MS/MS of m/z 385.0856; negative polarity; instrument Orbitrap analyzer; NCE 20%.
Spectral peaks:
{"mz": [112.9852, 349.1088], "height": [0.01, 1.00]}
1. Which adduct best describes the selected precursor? [M+Cl]-
2. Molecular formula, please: C14H18N6O3S
3. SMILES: COCCn1cc(NS(=O)(=O)c2cnc3c(c2)c(C)nn3C)cn1
